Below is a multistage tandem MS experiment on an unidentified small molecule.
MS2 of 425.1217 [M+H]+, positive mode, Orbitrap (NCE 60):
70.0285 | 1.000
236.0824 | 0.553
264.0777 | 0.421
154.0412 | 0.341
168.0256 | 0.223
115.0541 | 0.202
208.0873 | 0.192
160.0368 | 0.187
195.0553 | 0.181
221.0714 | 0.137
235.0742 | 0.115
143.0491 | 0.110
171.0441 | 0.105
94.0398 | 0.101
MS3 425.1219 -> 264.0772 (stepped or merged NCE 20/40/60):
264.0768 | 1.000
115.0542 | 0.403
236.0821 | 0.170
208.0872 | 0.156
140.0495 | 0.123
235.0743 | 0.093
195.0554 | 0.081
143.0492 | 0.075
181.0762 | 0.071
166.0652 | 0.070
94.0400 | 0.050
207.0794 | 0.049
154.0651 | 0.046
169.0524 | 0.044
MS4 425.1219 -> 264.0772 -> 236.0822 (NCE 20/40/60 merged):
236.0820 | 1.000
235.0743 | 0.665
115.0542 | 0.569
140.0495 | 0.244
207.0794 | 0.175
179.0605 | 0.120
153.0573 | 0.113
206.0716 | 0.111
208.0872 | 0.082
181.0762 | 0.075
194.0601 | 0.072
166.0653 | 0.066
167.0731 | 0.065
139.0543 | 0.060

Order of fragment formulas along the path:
C22H16F3N4O2+ -(C7H6F3N)-> C15H10N3O2+ -(CO)-> C14H10N3O+
What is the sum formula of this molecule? C22H15F3N4O2. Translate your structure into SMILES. Nc1nccc(Oc2ccc3c(C(=O)Nc4cccc(C(F)(F)F)c4)cccc3c2)n1.
